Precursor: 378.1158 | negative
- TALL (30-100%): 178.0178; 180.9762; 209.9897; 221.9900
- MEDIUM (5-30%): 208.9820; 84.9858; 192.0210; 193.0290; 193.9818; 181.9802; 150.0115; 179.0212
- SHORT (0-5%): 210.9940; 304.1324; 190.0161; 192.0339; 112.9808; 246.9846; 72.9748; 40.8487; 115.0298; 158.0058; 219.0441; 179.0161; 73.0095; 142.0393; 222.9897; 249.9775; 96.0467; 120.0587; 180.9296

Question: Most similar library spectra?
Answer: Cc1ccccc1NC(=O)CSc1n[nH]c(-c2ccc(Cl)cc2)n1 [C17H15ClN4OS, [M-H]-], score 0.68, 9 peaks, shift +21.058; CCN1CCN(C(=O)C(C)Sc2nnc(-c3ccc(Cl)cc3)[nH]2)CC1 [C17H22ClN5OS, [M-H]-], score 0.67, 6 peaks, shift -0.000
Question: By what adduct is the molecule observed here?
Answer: [M-H]-
Question: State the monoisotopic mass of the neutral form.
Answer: 379.1234
Question: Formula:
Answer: C17H22ClN5OS
Question: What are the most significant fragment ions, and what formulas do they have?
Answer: 221.9900 C9H5ClN3S-; 209.9897 C8H5ClN3S-; 178.0178 C8H5ClN3-; 84.9858 C2HN2S-
Question: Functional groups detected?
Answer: amide, tertiary amine, thioether, benzene ring, piperidine, aryl chloride
Question: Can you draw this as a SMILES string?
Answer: CCN1CCC(NC(=O)CSc2nnc(-c3ccc(Cl)cc3)[nH]2)CC1
Question: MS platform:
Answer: Bruker timsTOF Pro 2
Question: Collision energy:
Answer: 60 eV
Question: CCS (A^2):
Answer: 189.3
